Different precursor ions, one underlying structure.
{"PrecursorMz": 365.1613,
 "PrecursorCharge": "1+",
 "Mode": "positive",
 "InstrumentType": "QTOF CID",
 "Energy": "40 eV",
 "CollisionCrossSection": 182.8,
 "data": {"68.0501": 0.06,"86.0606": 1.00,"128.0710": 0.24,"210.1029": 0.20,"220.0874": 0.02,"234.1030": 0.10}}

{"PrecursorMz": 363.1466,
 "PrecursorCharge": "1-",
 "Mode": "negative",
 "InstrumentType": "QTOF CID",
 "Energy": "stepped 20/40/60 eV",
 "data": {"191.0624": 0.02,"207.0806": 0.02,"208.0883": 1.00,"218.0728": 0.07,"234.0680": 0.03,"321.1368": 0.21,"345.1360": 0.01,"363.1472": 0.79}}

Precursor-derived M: 364.1540 from 365.1613 as [M+H]+; 364.1539 from 363.1466 as [M-H]-.
- Formula: C20H20N4O3
- Product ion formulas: from the [M+H]+ precursor, 234.1030 C15H12N3+; 210.1029 C13H12N3+; 128.0710 C6H10NO2+; 86.0606 C4H8NO+; 68.0501 C4H6N+
- Proposed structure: CC(=O)N1CC(O)CC1C(=O)Nc1ccccc1-c1nc2ccccc2[nH]1
- Assigned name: (2R,4R)-1-acetyl-N-[2-(1H-1,3-benzodiazol-2-yl)phenyl]-4-hydroxypyrrolidine-2-carboxamide
